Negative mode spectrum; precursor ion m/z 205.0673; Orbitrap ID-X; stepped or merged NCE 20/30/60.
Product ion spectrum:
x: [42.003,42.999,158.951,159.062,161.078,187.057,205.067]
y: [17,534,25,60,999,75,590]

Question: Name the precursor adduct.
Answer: [M-H]-
Question: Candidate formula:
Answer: C10H11BO4
Question: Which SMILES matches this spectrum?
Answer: O=C(O)CCc1cccc2c1B(O)OC2
